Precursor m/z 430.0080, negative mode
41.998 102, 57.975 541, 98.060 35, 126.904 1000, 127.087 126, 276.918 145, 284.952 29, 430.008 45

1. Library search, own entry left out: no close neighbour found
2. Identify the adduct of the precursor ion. [M-H]-
3. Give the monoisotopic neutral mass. 431.0164
4. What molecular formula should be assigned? C15H18IN3O2S
5. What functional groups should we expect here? amide; lactam; benzene ring; piperazine
6. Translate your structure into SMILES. CCC1C(=O)NCCN1C(=S)NC(=O)c1ccc(C)c(I)c1
7. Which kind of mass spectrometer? Orbitrap ID-X
8. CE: 45% (normalized)
